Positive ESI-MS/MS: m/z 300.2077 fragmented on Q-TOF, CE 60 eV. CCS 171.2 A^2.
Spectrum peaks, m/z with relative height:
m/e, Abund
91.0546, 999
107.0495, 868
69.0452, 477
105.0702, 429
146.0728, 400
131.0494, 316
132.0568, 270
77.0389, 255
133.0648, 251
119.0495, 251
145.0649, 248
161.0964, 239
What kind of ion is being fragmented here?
[M+H]+
Calc. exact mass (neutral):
299.1998
Precursor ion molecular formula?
C18H26N3O+
For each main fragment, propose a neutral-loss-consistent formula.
133.0648 C9H9O+, 131.0494 C9H7O+, 119.0495 C8H7O+, 107.0495 C7H7O+, 105.0702 C8H9+, 91.0546 C7H7+, 77.0389 C6H5+, 69.0452 C3H5N2+
Note: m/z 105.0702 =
C8H9+
Seeing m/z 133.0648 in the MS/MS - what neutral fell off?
C9H17N3
What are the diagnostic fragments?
91.0546 = benzyl/tropylium, 77.0389 = phenyl
Which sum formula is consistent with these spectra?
C18H25N3O
What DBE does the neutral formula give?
8
Does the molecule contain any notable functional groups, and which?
secondary amine, benzene ring, imidazole
Any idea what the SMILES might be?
CC(C)n1cncc1CNC1CC(C)(C)Oc2ccccc21
